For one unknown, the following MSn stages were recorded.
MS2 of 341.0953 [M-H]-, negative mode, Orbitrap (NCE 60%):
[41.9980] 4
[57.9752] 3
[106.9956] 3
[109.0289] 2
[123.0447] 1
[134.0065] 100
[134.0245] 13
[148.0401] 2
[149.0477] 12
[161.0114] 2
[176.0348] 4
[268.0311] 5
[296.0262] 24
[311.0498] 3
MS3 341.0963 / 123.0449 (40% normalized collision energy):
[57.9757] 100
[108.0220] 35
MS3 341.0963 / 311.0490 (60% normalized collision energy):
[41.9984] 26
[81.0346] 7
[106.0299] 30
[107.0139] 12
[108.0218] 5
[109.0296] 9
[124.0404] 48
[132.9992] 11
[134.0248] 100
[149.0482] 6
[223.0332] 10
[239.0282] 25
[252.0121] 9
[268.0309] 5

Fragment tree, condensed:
C18H17N2O3S-, minus C11H10N2OS gives C7H7O2-
C18H17N2O3S-, minus C2H6 gives C16H11N2O3S-
Elemental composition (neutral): C18H18N2O3S. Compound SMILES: COc1ccc(C(C)NC(=O)c2ccc3ncsc3c2)cc1OC.
